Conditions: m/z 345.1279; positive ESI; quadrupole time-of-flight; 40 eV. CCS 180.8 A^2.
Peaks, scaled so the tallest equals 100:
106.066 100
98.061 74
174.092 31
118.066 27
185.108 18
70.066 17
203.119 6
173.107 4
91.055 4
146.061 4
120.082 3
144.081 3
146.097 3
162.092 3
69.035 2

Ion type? [M+H]+. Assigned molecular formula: C18H20N2O3S. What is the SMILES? N1CCC(C(=O)Nc2ccccc2CS(=O)(=O)c2ccccc2)C1.
